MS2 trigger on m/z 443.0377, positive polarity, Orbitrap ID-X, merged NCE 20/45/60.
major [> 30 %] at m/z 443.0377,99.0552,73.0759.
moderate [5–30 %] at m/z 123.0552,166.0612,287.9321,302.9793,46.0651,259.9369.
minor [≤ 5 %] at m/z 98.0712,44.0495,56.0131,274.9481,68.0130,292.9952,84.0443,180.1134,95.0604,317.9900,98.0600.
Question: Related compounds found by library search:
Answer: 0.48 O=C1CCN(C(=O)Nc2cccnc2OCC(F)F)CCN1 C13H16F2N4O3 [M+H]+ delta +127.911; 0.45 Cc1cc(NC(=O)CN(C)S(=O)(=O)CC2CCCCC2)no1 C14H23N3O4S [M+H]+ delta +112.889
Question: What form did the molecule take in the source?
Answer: [M+H]+
Question: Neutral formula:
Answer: C16H16FIN4O2
Question: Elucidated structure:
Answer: CN(C)C=Nc1cc(=O)n(C2CC2)c(=O)n1-c1ccc(I)cc1F
